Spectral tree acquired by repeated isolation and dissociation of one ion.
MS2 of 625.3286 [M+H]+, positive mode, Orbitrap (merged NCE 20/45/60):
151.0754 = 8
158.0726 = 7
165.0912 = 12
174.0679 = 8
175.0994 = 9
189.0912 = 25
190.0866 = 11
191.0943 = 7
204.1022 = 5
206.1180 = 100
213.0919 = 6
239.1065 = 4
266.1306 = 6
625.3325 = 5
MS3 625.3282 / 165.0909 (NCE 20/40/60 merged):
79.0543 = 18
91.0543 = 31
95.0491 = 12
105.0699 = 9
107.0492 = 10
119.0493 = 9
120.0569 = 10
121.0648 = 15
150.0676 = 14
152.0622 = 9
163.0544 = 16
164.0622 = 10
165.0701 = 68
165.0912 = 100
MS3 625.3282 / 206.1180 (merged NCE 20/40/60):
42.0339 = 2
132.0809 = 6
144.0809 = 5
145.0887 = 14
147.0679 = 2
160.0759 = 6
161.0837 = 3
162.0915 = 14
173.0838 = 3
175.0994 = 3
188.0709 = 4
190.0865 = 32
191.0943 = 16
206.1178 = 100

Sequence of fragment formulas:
C38H45N2O6+, minus C28H32N2O4 gives C10H13O2+
C38H45N2O6+, minus C26H29NO4 gives C12H16NO2+
Assigned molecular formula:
C38H44N2O6
What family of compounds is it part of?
Benzylisoquinolines
Chemical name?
Dauricine
Structure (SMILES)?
c1cc(Oc2cc(CC3c4cc(OC)c(OC)cc4CCN3C)ccc2O)ccc1CC1c2cc(OC)c(OC)cc2CCN1C
